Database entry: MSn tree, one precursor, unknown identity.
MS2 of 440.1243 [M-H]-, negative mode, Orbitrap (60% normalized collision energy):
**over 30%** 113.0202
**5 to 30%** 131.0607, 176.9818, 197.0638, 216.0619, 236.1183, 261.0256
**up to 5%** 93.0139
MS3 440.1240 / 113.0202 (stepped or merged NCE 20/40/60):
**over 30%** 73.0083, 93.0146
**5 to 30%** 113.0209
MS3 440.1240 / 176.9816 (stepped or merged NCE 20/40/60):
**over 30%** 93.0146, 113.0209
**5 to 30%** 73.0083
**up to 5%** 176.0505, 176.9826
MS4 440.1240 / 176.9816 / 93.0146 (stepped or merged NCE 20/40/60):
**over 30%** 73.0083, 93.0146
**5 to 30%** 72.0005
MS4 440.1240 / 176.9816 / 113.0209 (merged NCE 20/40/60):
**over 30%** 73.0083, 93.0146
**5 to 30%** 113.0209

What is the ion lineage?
C23H20F2N3O2S-, minus C17H17N3O2S gives C6H3F2-
State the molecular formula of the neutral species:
C23H21F2N3O2S
Q: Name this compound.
N-{2-[2-(1-ETHYL-1H-1,3-BENZODIAZOL-2-YL)ETHYL]PHENYL}-2,5-DIFLUOROBENZENE-1-SULFONAMIDE
Which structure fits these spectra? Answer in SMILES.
CCn1c(CCc2ccccc2NS(=O)(=O)c2cc(F)ccc2F)nc2ccccc21
